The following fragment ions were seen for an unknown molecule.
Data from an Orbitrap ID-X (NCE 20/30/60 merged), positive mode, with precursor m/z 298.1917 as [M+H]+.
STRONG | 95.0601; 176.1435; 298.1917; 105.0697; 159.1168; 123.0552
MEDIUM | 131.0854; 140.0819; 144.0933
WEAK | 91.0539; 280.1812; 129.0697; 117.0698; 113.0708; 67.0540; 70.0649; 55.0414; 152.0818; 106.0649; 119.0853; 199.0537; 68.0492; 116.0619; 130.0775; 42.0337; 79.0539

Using [M+H]+, the arithmetic 298.1917 - 1.0073 gives 297.1844 Da for M.
6 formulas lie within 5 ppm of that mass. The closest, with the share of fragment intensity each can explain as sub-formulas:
C10H25ClFN7 +0.1 ppm, 34%
C18H23N3O +1.0 ppm, 100%
C8H21F2N9O +2.4 ppm, 46%
C15H24FN3O2 -2.8 ppm, 99%
C16H28NO2P -4.5 ppm, 58%
Parsimony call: C18H23N3O (+1.0 ppm, RDBE 9) beats C15H24FN3O2, which covers the fragments equally but needs more heteroatom kinds.
Given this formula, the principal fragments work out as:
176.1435 C12H18N+, loss of C6H6N2O
159.1168 C12H15+, loss of C6H9N3O
123.0552 C6H7N2O+, loss of C12H17N
105.0697 C8H9+, loss of C10H15N3O
95.0601 C5H7N2+, loss of C13H17NO
Rough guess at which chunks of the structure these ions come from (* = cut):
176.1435 *N1CCCCC1c1ccc(C)cc1
159.1168 *CCCCC(*)c1ccc(C)cc1
123.0552 *C(=O)Cc1ccn(C)n1
105.0697 *C(*)c1ccc(C)cc1
Result: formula C18H23N3O, SMILES Cc1ccc(C2CCCCN2C(=O)Cc2ccn(C)n2)cc1
